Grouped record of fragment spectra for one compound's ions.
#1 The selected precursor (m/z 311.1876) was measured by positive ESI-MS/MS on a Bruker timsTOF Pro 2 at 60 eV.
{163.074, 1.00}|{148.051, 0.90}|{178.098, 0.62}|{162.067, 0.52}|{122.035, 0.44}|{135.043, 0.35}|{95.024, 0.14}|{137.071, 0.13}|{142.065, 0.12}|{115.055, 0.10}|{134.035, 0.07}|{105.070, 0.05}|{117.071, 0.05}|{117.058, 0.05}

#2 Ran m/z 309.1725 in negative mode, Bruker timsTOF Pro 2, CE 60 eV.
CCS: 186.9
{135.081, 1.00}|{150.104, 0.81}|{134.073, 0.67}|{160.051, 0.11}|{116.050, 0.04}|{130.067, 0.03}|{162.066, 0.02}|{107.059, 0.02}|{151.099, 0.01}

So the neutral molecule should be 310.1803 from 311.1876 as [M+H]+, 310.1798 from 309.1725 as [M-H]-.
Formula: C18H22N4O
Fragments: from the [M-H]- precursor, 160.051 C8H6N3O-, 150.104 C8H12N3-, 134.073 C7H8N3-, 116.050 C8H6N-
Smiles: CC(C)(C)c1ncc(NC(=O)N2CCc3ccccc3C2)cn1
